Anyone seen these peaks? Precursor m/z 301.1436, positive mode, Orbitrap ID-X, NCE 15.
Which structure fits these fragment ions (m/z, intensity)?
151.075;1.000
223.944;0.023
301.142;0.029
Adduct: [M+H]+
Formula: C18H20O4
Smiles: COc1ccc(C(=O)CCc2ccc(OC)c(OC)c2)cc1
